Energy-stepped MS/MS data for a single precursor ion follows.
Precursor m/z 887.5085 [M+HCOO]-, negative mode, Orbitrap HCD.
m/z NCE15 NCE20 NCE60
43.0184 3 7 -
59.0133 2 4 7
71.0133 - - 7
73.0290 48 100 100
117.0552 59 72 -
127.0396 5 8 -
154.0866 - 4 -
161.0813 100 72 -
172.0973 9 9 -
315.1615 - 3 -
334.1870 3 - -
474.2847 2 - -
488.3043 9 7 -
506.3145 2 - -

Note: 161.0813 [C7H13O4-] is the top peak at low CE, replaced by 73.0290 [C3H5O2-] once the energy is high.
List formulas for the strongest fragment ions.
161.0813 C7H13O4-, 117.0552 C5H9O3-, 73.0290 C3H5O2-
What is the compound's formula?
C43H74N2O14
Can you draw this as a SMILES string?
COC1C(O)CC(=O)OC(C)CC=CC=CC(OC2CCC(N(C)C)C(C)O2)C(C)CC(CC=O)C1OC1OC(C)C(OC2CC(C)(O)C(O)C(C)O2)C(N(C)C)C1O
Proposed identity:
Spiramycin
